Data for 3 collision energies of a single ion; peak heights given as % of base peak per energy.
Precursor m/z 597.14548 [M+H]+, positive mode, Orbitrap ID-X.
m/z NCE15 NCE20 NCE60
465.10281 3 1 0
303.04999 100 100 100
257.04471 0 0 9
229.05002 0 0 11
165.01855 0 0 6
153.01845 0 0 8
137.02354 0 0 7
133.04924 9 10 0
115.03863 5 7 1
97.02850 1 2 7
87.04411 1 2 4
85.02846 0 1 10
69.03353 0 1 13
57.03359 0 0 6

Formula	C26H28O16
Class	Flavonoid glycosides
Smiles	O=c1c(OC2OC(CO)C(O)C(O)C2OC2OCC(O)(CO)C2O)c(-c2ccc(O)c(O)c2)oc2cc(O)cc(O)c12
Main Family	Asteraceae
